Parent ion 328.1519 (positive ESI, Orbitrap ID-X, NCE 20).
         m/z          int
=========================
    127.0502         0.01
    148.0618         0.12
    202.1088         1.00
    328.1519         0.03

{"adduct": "[M+H]+", "candidate_formulas": "C15H17N7O2 (+0.8 ppm), C12H26FN3O2S2 (-1.3 ppm), C14H27ClFNO2S (+3.4 ppm), C10H17F4N7O (+4.7 ppm); 23 CHNOPSFCl formulas within 5 ppm", "formula": "C15H17N7O2", "groups": "methoxy, piperidine, imidazole, pyrimidine", "smiles": "COc1cnc(OC2CCN(c3ncnc4nc[nH]c34)CC2)nc1"}
